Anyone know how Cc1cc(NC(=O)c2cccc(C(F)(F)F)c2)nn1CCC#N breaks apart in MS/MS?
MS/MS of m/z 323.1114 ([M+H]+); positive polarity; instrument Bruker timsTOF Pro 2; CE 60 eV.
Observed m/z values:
Mass	Relative intensity	Annotation
95.030	5
125.020	2
145.027	100	C7H4F3+
172.037	4	C8H5F3N+
173.024	19
252.075	6	C12H9F3N3+
Collision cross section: 178.2
